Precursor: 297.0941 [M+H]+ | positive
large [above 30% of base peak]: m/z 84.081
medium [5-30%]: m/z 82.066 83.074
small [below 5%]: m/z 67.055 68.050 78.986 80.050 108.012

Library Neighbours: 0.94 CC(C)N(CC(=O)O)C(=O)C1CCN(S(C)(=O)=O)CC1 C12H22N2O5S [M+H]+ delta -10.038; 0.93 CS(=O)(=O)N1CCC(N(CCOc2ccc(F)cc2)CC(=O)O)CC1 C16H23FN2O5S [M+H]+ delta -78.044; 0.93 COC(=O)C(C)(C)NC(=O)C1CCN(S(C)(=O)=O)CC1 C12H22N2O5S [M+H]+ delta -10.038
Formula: C10H20N2O4S2
Fragments: 84.081 C5H10N+; 83.074 C5H9N+; 82.066 C5H8N+
Diagnostic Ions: 84.081 = tetrahydropyridinium (piperidine type)
Name: N-(1-methanesulfonylpiperidin-3-yl)-1-methylcyclopropane-1-sulfonamide
Smiles: CC1(S(=O)(=O)NC2CCCN(S(C)(=O)=O)C2)CC1
Instrument: Bruker timsTOF Pro 2
Collision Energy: 60 eV
Ccs: 159.7
